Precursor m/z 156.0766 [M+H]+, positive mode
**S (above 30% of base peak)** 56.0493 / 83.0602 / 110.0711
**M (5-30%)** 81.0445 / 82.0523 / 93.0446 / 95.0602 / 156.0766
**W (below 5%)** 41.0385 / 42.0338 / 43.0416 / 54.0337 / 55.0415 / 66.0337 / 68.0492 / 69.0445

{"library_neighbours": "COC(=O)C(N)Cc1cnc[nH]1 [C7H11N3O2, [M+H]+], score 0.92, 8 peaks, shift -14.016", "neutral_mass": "155.0695", "candidate_formulas": "C6H9N3O2 (-1.0 ppm)", "formula": "C6H9N3O2", "precursor_ion": "C6H10N3O2+", "fragments": "110.0711 C5H8N3+, 93.0446 C5H5N2+, 83.0602 C4H7N2+, 82.0523 C4H6N2+, 56.0493 C3H6N+", "neutral_losses": "CH2O2 (formic acid (or H2O + CO)) to 110.0711", "diagnostic_ions": "110.0711 = histidine immonium", "np_class": "Amino acids and Peptides; Small peptides", "name": "L-histidine", "smiles": "NC(Cc1cnc[nH]1)C(=O)O", "instrument": "Orbitrap ID-X, MSn scans merged into one pseudo-MS2", "collision_energy": "NCE 20/30/40/60 merged"}
